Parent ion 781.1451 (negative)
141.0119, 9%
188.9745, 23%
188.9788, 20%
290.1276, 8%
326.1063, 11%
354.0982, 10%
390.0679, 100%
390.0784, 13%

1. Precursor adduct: [2M-H]-
2. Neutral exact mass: 391.0757
3. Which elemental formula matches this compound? C18H18ClN3O3S
4. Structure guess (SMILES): Cc1cccc(S(=O)(=O)Nc2ccc3[nH]c(C4CCCO4)nc3c2)c1Cl
5. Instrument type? Bruker timsTOF Pro 2
6. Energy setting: 60 eV
7. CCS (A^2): 245.1
